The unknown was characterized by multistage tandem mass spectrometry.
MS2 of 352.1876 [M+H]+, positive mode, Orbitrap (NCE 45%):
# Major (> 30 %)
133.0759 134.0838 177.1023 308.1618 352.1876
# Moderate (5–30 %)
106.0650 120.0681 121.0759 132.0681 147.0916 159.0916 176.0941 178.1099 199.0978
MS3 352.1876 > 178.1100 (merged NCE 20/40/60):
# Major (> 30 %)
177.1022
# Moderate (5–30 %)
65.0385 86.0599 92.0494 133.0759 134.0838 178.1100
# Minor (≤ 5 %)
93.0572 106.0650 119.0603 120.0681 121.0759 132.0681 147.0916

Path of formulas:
C18H22N7O+ -(C8H8N5)-> C10H14N2O+
Formula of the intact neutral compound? C18H21N7O. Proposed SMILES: Cc1cnn(-c2cc(NCc3ccnc(N4CCOCC4)c3)ncn2)c1.
